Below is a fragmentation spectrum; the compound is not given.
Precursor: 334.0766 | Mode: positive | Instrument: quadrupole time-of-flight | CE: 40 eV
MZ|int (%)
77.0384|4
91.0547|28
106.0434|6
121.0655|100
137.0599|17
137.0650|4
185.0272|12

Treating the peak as [M+H]+ leaves a neutral of 334.0766 - 1.0073 = 333.0693 Da.
79 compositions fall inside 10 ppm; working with C13H19NO5S2 (-3.4 ppm; RDBE 5).
Consistent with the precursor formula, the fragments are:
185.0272 C8H9O3S+, loss of C5H11NO2S
121.0655 C8H9O+, loss of C5H11NO4S2
106.0434 C4H10OS+, loss of C9H10NO4S
91.0547 C7H7+, loss of C6H13NO5S2
77.0384 C6H5+, loss of C7H15NO5S2; phenyl
Formula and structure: C13H19NO5S2; COc1ccc(S(=O)(=O)NC2CS(=O)(=O)C2(C)C)c(C)c1
